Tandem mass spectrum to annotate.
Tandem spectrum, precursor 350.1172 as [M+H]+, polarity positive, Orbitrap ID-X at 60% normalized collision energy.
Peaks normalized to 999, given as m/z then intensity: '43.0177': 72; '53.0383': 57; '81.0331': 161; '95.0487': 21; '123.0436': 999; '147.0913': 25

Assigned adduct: [M+H]+. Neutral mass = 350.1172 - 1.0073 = 349.1099 Da.
Within 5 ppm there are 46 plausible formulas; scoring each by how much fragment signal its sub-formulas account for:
C14H13F2N7O2 +0.1 ppm, 100%
C16H19N3O4S +0.8 ppm, 100%
C11H14F3N7O3 -3.1 ppm, 100%
Same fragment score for C16H19N3O4S and C14H13F2N7O2; reported formula C16H19N3O4S (error +0.8 ppm, RDBE 9).
So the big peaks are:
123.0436 C7H7O2+, loss of C9H13N3O2S
81.0331 C5H5O+, loss of C11H15N3O3S
53.0383 C4H5+, loss of C12H15N3O4S
43.0177 C2H3O+, loss of C14H17N3O3S
Assign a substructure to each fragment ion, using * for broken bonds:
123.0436 *C(=O)c1cc(C)oc1C
Identified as Cc1cc(C(=O)NCCN2c3ccccc3N(C)S2(=O)=O)c(C)o1 (molecular formula C16H19N3O4S).
